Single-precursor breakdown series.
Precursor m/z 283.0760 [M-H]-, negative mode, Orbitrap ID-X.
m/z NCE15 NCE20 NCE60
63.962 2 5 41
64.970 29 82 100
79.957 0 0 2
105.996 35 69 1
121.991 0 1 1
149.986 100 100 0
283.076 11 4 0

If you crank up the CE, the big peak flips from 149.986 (C3H4NO4S-) to 64.970 (HO2S-).
- Formula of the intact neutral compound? C12H16N2O4S
- Suggested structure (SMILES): CC(NS(=O)(=O)N1CCc2ccccc2C1)C(=O)O
